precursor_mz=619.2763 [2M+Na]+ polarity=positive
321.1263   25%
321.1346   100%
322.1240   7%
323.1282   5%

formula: C16H18N4O2
precursor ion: C32H36N8NaO4+
instrument: Bruker timsTOF Pro 2
collision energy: 40 eV
ccs: 250.7
